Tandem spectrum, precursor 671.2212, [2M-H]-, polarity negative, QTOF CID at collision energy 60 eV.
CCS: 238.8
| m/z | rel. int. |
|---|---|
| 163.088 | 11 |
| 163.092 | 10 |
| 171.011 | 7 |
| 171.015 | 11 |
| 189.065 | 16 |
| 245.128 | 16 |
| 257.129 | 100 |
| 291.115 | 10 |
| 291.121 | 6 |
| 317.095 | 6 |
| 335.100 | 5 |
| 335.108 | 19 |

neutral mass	336.1144
formula	C16H20N2O4S
fragments	257.129 C15H17N2O2-, 171.011 C7H7O3S-, 163.088 C9H11N2O-
name	3-{[(3-acetamido-4-methylphenyl)carbamoyl]methyl}thiolane-3-carboxylic acid
smiles	CC(=O)Nc1cc(NC(=O)CC2(C(=O)O)CCSC2)ccc1C
